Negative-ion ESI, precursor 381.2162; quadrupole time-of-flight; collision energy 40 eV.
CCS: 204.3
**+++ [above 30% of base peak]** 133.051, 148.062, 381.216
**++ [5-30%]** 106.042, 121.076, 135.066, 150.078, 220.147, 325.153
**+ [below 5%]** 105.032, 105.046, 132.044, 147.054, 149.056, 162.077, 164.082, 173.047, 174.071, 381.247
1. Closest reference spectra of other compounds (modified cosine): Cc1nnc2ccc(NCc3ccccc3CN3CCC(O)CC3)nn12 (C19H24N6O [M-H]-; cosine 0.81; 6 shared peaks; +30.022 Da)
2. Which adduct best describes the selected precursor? [M-H]-
3. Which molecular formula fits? C19H26N8O
4. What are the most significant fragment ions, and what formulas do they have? 325.153 C15H17N8O-, 148.062 C6H6N5-, 133.051 C6H5N4-
5. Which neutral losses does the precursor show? C4H8 (butene) to 325.153
6. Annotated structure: Cc1nnc2ccc(NCC3CC(=O)N(C(C)(C)C)C3c3cnn(C)c3)nn12
